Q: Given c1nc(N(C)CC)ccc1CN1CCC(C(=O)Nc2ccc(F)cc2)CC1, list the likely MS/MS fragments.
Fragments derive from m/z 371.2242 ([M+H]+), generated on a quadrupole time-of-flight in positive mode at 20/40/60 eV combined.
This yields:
Large: [149.1078 [C9H13N2+]]
Medium: [94.0655 [C6H8N+]; 121.0765 [C7H9N2+]; 151.1235 [C9H15N2+]; 371.2237 [C21H28FN4O+]]
Small: [93.0577; 109.0760 [C6H9N2+]; 123.0919 [C7H11N2+]; 134.0846]
Ion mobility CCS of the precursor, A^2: 189.7
